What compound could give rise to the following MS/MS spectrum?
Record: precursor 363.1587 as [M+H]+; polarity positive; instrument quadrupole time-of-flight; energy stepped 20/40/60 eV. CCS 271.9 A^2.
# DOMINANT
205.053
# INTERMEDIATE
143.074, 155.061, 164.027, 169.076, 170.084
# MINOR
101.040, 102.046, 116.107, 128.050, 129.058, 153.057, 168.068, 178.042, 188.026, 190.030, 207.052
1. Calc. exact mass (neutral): 362.1510
2. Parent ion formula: C18H24ClN4O2+
3. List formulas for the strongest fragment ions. 205.053 C11H10ClN2+; 170.084 C11H10N2+; 155.061 C10H7N2+
4. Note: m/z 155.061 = C10H7N2+
5. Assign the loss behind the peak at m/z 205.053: C7H14N2O2
6. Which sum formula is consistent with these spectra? C18H23ClN4O2
7. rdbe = 9
8. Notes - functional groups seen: alcohol; urea; benzene ring; pyrazole; aryl chloride
9. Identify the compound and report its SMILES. Cn1ccc(C(NC(=O)NC2CCCCC2O)c2ccc(Cl)cc2)n1
10. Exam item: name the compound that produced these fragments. 1-[(4-chlorophenyl)(1-methyl-1H-pyrazol-3-yl)methyl]-3-[(1S,2S)-2-hydroxycyclohexyl]urea
